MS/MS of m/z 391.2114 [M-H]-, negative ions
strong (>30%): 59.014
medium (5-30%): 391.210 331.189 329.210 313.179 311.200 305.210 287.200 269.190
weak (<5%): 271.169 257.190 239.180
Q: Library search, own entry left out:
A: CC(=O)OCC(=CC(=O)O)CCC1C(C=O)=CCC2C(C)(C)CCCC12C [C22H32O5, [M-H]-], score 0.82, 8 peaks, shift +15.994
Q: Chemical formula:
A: C22H32O6
Q: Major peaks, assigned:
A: 331.189 C20H27O4-; 305.210 C19H29O3-; 287.200 C19H27O2-; 269.190 C19H25O-; 59.014 C2H3O2-
Q: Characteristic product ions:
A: 59.014 = acetate or sugar cross-ring ion
Q: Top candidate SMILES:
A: CC(=O)OCC(=CC(=O)O)CCC1C(C=O)=CC(O)C2C(C)(C)CCCC12C
Q: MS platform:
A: Orbitrap ID-X
Q: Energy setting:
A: merged NCE 20/30/60
